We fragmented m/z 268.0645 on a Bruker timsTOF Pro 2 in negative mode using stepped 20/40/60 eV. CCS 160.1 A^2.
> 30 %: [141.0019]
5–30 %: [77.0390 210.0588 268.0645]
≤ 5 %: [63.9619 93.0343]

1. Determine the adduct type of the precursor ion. [M-H]-
2. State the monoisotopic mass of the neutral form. 269.0722
3. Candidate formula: C12H15NO4S
4. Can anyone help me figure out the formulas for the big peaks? 210.0588 C10H12NO2S-, 141.0019 C6H5O2S-, 93.0343 C6H5O-, 77.0390 C6H5-
5. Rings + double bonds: 6
6. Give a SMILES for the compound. O=C(O)CN(CC1CC1)S(=O)(=O)c1ccccc1
